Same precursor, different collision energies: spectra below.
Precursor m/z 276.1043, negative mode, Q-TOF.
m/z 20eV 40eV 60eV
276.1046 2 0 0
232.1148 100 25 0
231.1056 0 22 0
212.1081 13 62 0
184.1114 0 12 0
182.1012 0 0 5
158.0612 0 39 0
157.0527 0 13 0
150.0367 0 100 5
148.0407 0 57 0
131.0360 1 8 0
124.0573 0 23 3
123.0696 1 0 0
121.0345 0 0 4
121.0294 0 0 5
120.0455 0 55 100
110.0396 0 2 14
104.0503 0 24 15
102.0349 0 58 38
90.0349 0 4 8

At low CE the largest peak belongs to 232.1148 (C14H15FNO-); by high CE, 120.0455 (C7H6NO-) is largest.
Ion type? [M-H]-
What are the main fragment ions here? 232.1148 C14H15FNO-; 212.1081 C14H14NO-; 158.0612 C10H8NO-; 157.0527 C10H7NO-; 150.0367 C8H5FNO-; 148.0407 C8H6NO2-; 124.0573 C7H7FN-; 120.0455 C7H6NO-
So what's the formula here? C15H16FNO3
SMILES: C(=O)(Nc1ccc(CC(=O)O)c(F)c1)C1CC=CCC1
